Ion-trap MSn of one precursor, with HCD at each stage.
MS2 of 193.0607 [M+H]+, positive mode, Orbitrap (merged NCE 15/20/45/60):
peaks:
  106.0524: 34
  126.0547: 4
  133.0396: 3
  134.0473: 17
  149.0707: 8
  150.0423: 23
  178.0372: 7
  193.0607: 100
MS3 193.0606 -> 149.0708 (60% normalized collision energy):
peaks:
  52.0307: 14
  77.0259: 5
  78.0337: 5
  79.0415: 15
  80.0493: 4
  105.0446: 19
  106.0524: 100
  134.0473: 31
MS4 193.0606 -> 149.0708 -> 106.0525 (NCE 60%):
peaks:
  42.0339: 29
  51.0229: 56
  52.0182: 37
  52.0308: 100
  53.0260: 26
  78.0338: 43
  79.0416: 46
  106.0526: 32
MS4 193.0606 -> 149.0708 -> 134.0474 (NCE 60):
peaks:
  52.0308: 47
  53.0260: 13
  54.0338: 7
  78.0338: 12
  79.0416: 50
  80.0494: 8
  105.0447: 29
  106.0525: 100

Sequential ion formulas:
C9H9N2O3+ -(CO2)-> C8H9N2O+ -(C2H3O)-> C6H6N2+
C9H9N2O3+ -(CO2)-> C8H9N2O+ -(CH3)-> C7H6N2O+
formula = C9H8N2O3
smiles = n1cc(C(=O)O)n2ccc(OC)cc12
name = 7-METHOXYIMIDAZO[1,2-A]PYRIDINE-3-CARBOXYLIC ACID
